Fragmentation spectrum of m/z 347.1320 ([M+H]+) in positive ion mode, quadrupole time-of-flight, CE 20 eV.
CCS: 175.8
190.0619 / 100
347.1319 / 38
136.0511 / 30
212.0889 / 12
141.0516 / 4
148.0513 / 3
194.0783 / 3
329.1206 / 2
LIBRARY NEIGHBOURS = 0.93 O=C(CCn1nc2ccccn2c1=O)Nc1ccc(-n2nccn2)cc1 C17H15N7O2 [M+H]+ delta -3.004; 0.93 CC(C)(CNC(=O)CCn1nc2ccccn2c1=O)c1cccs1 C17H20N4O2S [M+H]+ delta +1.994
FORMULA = C17H16F2N4O2
FRAGMENTS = 212.0889 C11H12F2NO+; 190.0619 C9H8N3O2+; 141.0516 C8H7F2+; 136.0511 C6H6N3O+
SMILES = O=C(CCn1nc2ccccn2c1=O)NCCc1c(F)cccc1F
NAME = N-[2-(2,6-difluorophenyl)ethyl]-3-{3-oxo-2H,3H-[1,2,4]triazolo[4,3-a]pyridin-2-yl}propanamide
